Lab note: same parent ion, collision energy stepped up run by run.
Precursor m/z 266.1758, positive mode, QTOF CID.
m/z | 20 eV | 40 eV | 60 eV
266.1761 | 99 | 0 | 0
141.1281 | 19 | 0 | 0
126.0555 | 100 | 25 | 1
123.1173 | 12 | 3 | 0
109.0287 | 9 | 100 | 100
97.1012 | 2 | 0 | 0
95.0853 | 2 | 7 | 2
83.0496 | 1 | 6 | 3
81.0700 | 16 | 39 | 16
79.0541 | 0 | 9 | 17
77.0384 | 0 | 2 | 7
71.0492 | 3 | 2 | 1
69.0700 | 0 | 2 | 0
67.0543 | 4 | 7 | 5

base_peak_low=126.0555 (C6H8NO2+); base_peak_high=109.0287 (C6H5O2+)
ADDUCT: [M+H]+
FRAGMENTS: 141.1281 C9H17O+; 126.0555 C6H8NO2+; 123.1173 C9H15+; 109.0287 C6H5O2+; 81.0700 C6H9+; 79.0541 C6H7+
FORMULA: C15H23NO3
SMILES: N(C(=O)c1ccc(C)o1)C1CCCOC1CC(C)C
